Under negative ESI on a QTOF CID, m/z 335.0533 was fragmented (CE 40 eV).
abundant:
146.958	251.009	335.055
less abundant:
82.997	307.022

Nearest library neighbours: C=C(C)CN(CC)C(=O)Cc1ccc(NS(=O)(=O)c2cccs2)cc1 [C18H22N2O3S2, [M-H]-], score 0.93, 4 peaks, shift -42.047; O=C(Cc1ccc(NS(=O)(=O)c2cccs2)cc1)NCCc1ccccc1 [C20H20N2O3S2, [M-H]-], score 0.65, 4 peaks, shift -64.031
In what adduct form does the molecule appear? [M-H]-
Formula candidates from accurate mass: C15H16N2O3S2 (+1.0 ppm), C13H18FO5PS (+2.7 ppm), C9H18FO10P (-4.7 ppm), C15H8F4N4O (-8.5 ppm); 113 CHNOPSFCl formulas within 10 ppm
Formula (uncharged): C15H16N2O3S2
Fragmentation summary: 307.022 C13H11N2O3S2-; 251.009 C11H9NO2S2-; 146.958 C4H3O2S2-; 82.997 C4H3S-
Deduced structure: O=C(Cc1ccc(NS(=O)(=O)c2cccs2)cc1)N1CCC1
